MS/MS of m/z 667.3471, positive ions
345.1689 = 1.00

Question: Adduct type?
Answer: [2M+Na]+
Question: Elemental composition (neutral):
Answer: C19H22N4O
Question: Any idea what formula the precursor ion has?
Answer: C38H44N8NaO2+
Question: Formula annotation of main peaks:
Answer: 345.1689 C19H22N4NaO+
Question: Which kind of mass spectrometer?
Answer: Bruker timsTOF Pro 2
Question: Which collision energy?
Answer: 20 eV
Question: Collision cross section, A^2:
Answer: 254.6
